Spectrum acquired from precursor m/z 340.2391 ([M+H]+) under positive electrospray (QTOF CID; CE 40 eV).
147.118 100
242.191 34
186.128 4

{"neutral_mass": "339.2311", "formula": "C21H29N3O", "fragments": "242.191 C17H24N+, 186.128 C13H16N+, 147.118 C11H15+", "name": "rac-(1R,5R)-2-[(3-tert-butylphenyl)methyl]-1-(5-ethyl-1,3,4-oxadiazol-2-yl)-2-azabicyclo[3.2.0]heptane", "smiles": "CCc1nnc(C23CCC2CCN3Cc2cccc(C(C)(C)C)c2)o1"}
